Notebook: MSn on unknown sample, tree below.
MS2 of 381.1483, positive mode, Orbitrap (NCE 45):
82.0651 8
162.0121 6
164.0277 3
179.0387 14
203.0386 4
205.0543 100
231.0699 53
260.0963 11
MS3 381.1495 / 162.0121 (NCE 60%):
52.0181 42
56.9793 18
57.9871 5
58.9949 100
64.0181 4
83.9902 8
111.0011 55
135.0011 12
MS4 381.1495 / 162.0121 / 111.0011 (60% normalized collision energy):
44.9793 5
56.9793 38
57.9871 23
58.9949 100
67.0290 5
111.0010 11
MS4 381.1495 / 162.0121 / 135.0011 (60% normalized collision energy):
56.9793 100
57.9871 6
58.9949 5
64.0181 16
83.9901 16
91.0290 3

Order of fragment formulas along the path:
C19H21N6OS+, minus C12H17N3O gives C7H4N3S+, minus C3HN gives C4H3N2S+
C19H21N6OS+, minus C12H17N3O gives C7H4N3S+, minus CHN gives C6H3N2S+
adduct	[M+H]+
formula	C19H20N6OS
smiles	c1(-c2nccc(N3CCN(CC(=O)Nc4ccccc4)CC3)n2)nccs1
